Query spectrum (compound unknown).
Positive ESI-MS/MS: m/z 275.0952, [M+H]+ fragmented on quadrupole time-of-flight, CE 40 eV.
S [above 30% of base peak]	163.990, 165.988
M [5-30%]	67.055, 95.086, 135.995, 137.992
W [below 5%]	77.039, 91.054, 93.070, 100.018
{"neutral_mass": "274.0873", "precursor_ion": "C15H16ClN2O+", "fragments": "163.990 C8H3ClNO+, 135.995 C7H3ClN+, 100.018 C7H2N+, 95.086 C7H11+, 93.070 C7H9+, 67.055 C5H7+", "formula": "C15H15ClN2O", "rdbe": "9", "groups": "amide; nitrile; benzene ring; pyrrolidine; aryl chloride", "smiles": "N#Cc1ccc(Cl)c(C(=O)N2CCCC2C2CC2)c1"}
